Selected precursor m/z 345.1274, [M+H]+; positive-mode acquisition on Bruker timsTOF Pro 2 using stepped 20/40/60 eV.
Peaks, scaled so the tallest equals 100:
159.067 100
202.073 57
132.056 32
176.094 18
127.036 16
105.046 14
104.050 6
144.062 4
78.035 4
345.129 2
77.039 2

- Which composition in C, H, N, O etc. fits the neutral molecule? C16H14F2N6O
- Loss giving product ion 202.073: C7H7F2N
- SMILES: O=C(NCc1cc(F)ccc1F)NCc1cccnc1-n1cncn1
- Name: 3-[(2,5-difluorophenyl)methyl]-1-{[2-(1H-1,2,4-triazol-1-yl)pyridin-3-yl]methyl}urea
